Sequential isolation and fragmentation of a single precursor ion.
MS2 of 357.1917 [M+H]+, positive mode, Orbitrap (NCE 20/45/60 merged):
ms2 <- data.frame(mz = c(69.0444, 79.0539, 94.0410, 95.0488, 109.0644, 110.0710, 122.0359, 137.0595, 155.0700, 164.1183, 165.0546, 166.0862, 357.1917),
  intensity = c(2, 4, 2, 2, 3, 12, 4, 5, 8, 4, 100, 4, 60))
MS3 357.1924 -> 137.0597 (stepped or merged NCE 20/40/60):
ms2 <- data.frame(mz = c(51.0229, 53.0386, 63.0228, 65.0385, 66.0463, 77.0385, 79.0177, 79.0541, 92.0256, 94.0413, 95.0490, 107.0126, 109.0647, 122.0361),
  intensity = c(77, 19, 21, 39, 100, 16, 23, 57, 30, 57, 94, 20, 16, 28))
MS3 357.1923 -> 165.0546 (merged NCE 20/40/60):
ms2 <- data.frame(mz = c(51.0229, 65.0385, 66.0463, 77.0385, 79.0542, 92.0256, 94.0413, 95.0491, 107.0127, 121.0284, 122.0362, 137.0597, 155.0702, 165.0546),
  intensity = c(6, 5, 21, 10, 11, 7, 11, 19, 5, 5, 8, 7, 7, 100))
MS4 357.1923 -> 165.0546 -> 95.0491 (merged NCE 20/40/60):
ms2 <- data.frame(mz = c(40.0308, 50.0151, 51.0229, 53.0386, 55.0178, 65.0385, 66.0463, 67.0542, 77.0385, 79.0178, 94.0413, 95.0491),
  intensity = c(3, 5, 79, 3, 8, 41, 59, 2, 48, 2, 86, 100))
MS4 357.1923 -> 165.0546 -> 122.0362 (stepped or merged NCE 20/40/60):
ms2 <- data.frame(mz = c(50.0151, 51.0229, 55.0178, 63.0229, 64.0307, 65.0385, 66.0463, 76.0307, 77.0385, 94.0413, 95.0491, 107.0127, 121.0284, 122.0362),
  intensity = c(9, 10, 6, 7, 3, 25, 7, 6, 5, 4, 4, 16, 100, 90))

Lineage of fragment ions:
C19H25N4O3+ -(C11H16N4O)-> C8H9O2+
C19H25N4O3+ -(C10H16N4)-> C9H9O3+ -(C3H2O2)-> C6H7O+
C19H25N4O3+ -(C10H16N4)-> C9H9O3+ -(C2H3O)-> C7H6O2+
- Give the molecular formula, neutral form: C19H24N4O3
- Annotation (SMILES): COc1ccc(C(=O)N2CCC(Nc3ccnc(C)n3)CC2)cc1OC
